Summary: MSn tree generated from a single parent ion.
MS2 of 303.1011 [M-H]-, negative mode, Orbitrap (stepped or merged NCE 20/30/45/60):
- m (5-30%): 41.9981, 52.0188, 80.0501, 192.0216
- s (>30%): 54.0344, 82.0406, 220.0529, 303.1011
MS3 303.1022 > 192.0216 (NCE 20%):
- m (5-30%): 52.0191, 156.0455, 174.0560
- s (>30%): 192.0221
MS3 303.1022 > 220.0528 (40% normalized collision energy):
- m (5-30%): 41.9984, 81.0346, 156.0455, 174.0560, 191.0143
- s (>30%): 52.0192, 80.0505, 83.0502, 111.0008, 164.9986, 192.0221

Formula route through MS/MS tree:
C15H16ClN4O- -(C5H9N3)-> C10H7ClNO-
C15H16ClN4O- -(C3H5N3)-> C12H11ClNO-
formula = C15H17ClN4O
smiles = Cn1nncc1C(=O)NC(c1ccc(Cl)cc1)C1CCC1
